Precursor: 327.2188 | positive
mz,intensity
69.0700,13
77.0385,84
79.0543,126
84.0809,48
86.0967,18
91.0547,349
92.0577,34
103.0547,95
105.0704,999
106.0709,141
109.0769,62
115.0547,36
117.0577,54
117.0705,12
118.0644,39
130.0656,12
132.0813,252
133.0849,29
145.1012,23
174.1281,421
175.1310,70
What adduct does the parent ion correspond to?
[M+H]+
Possible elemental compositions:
C11H28ClFN8 (+1.8 ppm), C19H26N4O (+2.6 ppm), C15H32ClFN2O2 (-6.5 ppm); 20 CHNOPSFCl formulas within 10 ppm
Formula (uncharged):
C19H26N4O
Precursor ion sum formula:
C19H27N4O+
What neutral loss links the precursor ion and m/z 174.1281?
C7H11N3O
Notable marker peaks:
91.0547 = benzyl/tropylium; 84.0809 = tetrahydropyridinium (piperidine type); 77.0385 = phenyl
What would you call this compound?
2-{[2-(4-methyl-1H-pyrazol-1-yl)ethyl]amino}-2-phenyl-1-(piperidin-1-yl)ethan-1-one
Output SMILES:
Cc1cnn(CCNC(C(=O)N2CCCCC2)c2ccccc2)c1
Instrument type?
Bruker timsTOF Pro 2
Which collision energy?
60 eV
CCS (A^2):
181.6
